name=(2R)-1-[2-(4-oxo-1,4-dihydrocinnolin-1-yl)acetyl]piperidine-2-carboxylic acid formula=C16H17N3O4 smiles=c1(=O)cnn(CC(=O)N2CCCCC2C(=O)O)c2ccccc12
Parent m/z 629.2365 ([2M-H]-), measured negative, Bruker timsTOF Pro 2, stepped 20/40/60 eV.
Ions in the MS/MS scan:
major, over 30%: 314.1145
moderate, 5 to 30%: 270.1248 / 145.0405 / 128.0716
minor, up to 5%: 242.1310 / 240.1142 / 185.0377
Collision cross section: 244.8
